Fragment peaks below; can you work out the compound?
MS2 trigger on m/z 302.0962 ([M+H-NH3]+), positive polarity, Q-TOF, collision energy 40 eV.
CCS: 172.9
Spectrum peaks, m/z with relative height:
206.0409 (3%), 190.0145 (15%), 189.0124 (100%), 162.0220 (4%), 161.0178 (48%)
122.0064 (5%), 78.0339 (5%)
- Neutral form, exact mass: 318.1150
- Ion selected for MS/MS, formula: C15H16N3O2S+
- Major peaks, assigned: 189.0124 C9H5N2OS+; 161.0178 C8H5N2S+; 78.0339 C5H4N+
- Propose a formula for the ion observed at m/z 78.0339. C5H4N+
- Which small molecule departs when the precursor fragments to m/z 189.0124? C6H11NO
- Formula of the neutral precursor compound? C15H18N4O2S
- Unsaturation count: 9
- Anyone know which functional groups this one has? amide; pyridine; thiazole
- Inferred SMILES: CC(C)(C)C(NC(=O)c1csc(-c2ccccn2)n1)C(N)=O
